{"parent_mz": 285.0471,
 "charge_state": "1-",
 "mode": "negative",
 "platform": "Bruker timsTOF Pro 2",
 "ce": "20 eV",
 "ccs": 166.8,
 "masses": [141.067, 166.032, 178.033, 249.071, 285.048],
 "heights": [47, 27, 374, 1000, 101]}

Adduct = [M-H]-
Neutral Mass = 286.0543
Formula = C12H15ClN2O2S
Neutral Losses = ClH (hydrogen chloride) to 249.071
Name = N-[2-(5-chlorothiophen-2-yl)ethyl]-6-oxopiperidine-3-carboxamide
Smiles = O=C1CCC(C(=O)NCCc2ccc(Cl)s2)CN1
